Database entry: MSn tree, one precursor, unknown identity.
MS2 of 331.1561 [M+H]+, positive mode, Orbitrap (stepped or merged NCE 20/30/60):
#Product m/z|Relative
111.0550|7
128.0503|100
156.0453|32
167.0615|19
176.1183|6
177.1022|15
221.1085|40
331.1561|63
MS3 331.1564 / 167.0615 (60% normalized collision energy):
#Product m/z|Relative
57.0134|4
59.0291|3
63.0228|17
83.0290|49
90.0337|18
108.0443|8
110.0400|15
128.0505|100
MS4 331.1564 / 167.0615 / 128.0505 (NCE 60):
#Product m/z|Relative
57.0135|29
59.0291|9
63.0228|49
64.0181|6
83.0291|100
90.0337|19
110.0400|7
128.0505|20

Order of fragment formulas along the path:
C17H20FN4O2+, minus C9H12N2O gives C8H8FN2O+, minus C2HN gives C6H7FNO+
Question: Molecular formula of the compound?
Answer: C17H19FN4O2
Question: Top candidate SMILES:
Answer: O(CC1CCN(C(=O)c2cc(C)c(F)cn2)C1)c1ccc(C)nn1
